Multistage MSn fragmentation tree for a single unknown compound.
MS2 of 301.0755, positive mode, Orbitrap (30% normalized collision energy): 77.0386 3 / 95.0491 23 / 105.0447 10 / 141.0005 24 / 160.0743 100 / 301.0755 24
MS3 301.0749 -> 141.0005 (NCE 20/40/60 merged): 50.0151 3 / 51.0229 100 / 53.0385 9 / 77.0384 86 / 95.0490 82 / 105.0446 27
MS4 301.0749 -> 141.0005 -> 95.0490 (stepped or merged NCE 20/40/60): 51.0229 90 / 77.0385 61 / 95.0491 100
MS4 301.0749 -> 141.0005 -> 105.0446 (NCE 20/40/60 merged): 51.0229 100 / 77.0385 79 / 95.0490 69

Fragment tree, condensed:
C14H13N4O2S+ -(C8H8N4)-> C6H5O2S+
Adduct	[M+H]+
Formula	C14H12N4O2S
Name	3-phenyl-1-(phenylsulfonyl)-1H-1,2,4-triazol-5-amine
Smiles	Nc1nc(-c2ccccc2)nn1S(=O)(=O)c1ccccc1
